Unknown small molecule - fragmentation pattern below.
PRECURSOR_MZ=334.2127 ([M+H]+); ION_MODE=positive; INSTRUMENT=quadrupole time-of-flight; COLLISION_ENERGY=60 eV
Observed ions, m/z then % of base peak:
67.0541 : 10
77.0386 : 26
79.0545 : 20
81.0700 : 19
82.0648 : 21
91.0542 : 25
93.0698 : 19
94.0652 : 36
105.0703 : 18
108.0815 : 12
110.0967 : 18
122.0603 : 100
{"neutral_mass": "333.2052", "precursor_ion": "C18H28N3O3+", "fragments": "122.0603 C7H8NO+; 94.0652 C6H8N+; 93.0698 C7H9+; 91.0542 C7H7+; 82.0648 C5H8N+; 81.0700 C6H9+; 79.0545 C6H7+; 77.0386 C6H5+", "formula": "C18H27N3O3", "rdbe": "7", "groups": "amide, piperidine", "name": "(2R,3R)-2-{[1-(3,5-dimethyl-1H-pyrrole-2-carbonyl)piperidin-4-yl]methyl}oxolane-3-carboxamide", "smiles": "Cc1cc(C)c(C(=O)N2CCC(CC3OCCC3C(N)=O)CC2)[nH]1"}
